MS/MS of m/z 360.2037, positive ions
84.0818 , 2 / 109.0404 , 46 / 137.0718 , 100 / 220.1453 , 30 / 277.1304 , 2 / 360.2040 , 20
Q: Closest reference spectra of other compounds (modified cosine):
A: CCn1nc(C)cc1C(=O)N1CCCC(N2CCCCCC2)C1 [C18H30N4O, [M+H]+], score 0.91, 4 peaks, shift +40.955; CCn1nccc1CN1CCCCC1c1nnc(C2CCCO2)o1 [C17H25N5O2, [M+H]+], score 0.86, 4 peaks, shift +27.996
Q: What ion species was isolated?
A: [M+H]+
Q: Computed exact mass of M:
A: 359.1957
Q: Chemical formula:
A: C18H25N5O3
Q: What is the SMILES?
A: CCn1nc(C)cc1C(=O)N1CCCCC1c1nnc(C2CCCO2)o1
Q: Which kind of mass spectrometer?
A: Bruker timsTOF Pro 2
Q: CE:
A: stepped 20/40/60 eV
Q: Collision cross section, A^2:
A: 190.2
